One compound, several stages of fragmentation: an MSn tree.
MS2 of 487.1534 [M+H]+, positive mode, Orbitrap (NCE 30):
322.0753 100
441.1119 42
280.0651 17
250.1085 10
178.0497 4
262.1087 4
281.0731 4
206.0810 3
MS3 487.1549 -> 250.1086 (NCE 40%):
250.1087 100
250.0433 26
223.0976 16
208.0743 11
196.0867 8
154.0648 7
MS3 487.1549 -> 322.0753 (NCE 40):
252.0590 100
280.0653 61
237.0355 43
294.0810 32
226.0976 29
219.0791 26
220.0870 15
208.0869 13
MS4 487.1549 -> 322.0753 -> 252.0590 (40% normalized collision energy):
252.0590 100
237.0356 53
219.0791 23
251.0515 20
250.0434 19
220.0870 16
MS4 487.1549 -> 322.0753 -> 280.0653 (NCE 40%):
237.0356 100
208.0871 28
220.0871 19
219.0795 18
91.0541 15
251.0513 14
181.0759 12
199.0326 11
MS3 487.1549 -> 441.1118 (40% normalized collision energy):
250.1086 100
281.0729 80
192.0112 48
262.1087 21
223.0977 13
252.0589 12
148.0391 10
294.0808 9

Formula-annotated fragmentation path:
C25H23N6O3S+ -(C11H11NO3S)-> C14H12N5+
C25H23N6O3S+ -(C9H11NO2)-> C16H12N5OS+ -(C2H2O)-> C14H10N5S+
C25H23N6O3S+ -(C2H6O)-> C23H17N6O2S+
Question: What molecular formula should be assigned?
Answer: C25H22N6O3S
Question: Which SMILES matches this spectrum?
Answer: CCOC(=O)c1ccccc1NC(=O)CSc1nnc2c3cc(-c4ccc(C)cc4)nn3ccn12
